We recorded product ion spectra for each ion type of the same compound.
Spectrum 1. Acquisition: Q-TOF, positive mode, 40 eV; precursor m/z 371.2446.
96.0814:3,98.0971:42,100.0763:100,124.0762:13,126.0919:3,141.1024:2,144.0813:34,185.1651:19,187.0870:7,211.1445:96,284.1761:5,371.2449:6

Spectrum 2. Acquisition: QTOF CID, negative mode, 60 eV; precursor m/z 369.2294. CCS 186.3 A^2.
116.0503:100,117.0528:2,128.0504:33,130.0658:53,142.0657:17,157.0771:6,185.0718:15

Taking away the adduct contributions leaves 370.2373 from 371.2446 as [M+H]+; 370.2367 from 369.2294 as [M-H]-.
{"formula": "C21H30N4O2", "fragments": "from the [M+H]+ precursor, 211.1445 C11H19N2O2+, 185.1651 C10H21N2O+, 144.0813 C10H10N+, 100.0763 C5H10NO+, 98.0971 C6H12N+", "smiles": "O=C(NCCc1c[nH]c2ccccc12)N1CCCC(CN2CCOCC2)C1", "name": "N-[2-(1H-indol-3-yl)ethyl]-3-[(morpholin-4-yl)methyl]piperidine-1-carboxamide"}
